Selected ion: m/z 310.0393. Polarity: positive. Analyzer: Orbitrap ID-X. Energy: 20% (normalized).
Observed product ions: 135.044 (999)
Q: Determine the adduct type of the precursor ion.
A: [M+H]+
Q: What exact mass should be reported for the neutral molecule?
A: 309.0323
Q: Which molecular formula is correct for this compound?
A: C15H13Cl2NO2
Q: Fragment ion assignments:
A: 135.044 C8H7O2+
Q: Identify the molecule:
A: 1-(1,3-benzodioxol-5-yl)-N-(2,3-dichlorobenzyl)methanamine
Q: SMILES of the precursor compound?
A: Clc1cccc(CNCc2ccc3c(c2)OCO3)c1Cl
